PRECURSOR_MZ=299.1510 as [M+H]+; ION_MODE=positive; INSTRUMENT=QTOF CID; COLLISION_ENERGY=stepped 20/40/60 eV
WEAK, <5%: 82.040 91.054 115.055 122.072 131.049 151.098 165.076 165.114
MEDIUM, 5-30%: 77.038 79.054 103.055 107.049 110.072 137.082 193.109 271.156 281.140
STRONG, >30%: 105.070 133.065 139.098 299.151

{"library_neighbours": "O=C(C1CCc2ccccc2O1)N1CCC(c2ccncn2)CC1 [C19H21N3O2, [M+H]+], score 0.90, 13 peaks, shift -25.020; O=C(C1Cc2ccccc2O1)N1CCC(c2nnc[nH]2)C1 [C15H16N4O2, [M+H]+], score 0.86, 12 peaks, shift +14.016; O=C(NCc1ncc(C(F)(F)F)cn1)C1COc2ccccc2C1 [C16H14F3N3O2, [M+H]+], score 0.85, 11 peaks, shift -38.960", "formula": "C16H18N4O2", "diagnostic_ions": "77.038 = phenyl", "smiles": "O=C(C1CCc2ccccc2O1)N1CCC(c2nnc[nH]2)C1"}
